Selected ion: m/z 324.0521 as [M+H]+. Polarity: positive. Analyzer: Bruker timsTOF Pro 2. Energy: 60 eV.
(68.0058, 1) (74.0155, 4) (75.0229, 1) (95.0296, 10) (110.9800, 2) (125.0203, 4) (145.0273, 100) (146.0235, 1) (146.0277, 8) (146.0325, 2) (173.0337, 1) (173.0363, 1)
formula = C12H12F3NO4S
fragments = 125.0203 C7H3F2+; 74.0155 C6H2+
smiles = O=C(O)C1CCCN1S(=O)(=O)c1cccc(C(F)(F)F)c1
